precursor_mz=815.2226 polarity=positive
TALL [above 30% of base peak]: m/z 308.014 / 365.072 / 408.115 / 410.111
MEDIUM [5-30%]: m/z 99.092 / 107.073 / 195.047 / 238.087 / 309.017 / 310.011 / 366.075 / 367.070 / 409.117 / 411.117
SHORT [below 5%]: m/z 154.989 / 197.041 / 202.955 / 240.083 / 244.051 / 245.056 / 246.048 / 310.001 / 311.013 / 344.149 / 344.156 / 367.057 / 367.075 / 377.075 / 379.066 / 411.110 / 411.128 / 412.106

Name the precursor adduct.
[2M+H]+
Neutral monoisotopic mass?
407.1070
Formula:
C19H22ClN3O3S
Calc. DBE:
10
Resolved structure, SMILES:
CN1CCN(C(=O)c2cc(S(=O)(=O)N(C)c3ccccc3)ccc2Cl)CC1
Identified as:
4-chloro-N-methyl-3-(4-methylpiperazine-1-carbonyl)-N-phenylbenzene-1-sulfonamide
Instrument:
Bruker timsTOF Pro 2
Collision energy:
60 eV
Collision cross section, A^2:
273.7
